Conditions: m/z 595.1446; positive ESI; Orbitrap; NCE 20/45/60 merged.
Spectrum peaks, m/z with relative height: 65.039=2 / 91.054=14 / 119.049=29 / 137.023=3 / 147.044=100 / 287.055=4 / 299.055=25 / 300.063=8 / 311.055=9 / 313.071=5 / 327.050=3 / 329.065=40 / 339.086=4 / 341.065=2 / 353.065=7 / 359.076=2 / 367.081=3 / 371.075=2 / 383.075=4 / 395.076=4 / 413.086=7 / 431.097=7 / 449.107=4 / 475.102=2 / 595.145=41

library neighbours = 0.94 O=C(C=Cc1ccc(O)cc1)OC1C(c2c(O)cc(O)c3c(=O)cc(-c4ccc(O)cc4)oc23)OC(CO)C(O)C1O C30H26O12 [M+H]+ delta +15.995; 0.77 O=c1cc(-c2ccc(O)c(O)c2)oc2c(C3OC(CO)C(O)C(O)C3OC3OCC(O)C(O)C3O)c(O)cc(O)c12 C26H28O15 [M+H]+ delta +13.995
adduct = [M+H]+
formula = C30H26O13
precursor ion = C30H27O13+
class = Phenylpropanoids and polyketides > Flavonoids
np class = Shikimates and Phenylpropanoids; Flavonoids
smiles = O=C(C=Cc1ccc(O)cc1)OC1C(c2c(O)cc(O)c3c(=O)cc(-c4ccc(O)c(O)c4)oc23)OC(CO)C(O)C1O
name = Orientin-2''-O-p-trans-coumarate
main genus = Trigonella
